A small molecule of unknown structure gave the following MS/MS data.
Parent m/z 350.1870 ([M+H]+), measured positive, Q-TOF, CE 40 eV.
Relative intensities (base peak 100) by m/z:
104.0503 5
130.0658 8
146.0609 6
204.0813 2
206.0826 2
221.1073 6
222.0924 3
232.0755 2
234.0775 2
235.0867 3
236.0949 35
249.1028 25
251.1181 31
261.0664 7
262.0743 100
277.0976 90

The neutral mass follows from [M+H]+ as 350.1870 - 1.0073 = 349.1797 Da.
Filtering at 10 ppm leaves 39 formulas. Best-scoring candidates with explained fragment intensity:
C21H23N3O2 +2.0 ppm, 98%
C13H24F5N3O2 +2.4 ppm, 91%
C19H28NO3P -2.7 ppm, 97%
C20H28ClNO2 -3.2 ppm, 92%
C16H24ClN7 +4.4 ppm, 93%
A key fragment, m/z 234.0775, matches C15H10N2O+ derived from C21H23N3O2 and has no counterpart in C19H28NO3P.
Top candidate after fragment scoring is C21H23N3O2 at +2.0 ppm with RDBE 12.
Interpretation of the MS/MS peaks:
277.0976 C17H13N2O2+, loss of C4H11N
262.0743 C16H10N2O2+, loss of C5H14N
251.1181 C16H15N2O+, loss of C5H9NO
249.1028 C16H13N2O+, loss of C5H11NO
236.0949 C15H12N2O+, loss of C6H12NO
Interpreted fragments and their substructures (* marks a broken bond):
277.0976 *C(=O)c1cn(-c2ccccc2)nc1-c1ccccc1OC
262.0743 *Oc1ccccc1-c1nn(-c2ccccc2)cc1C(*)=O
251.1181 *c1cn(-c2ccccc2)nc1-c1ccccc1OC
249.1028 *c1cn(-c2ccccc2)nc1-c1ccccc1OC
The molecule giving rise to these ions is CCC(C)NC(=O)c1cn(-c2ccccc2)nc1-c1ccccc1OC (C21H23N3O2).
